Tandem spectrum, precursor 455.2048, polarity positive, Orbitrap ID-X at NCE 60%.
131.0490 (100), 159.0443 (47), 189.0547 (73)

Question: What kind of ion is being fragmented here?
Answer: [M+Na]+
Question: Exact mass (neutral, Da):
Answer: 432.2148
Question: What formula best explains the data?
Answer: C24H32O7
Question: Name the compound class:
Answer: Dibenzylbutane lignans
Question: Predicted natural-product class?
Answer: Shikimates and Phenylpropanoids; Lignans
Question: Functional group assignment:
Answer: methoxy, benzene ring
Question: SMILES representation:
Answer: COCC(Cc1ccc(OC)c(OC)c1)C(COC)Cc1cc(OC)c2c(c1)OCO2
Question: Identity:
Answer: Niranthin
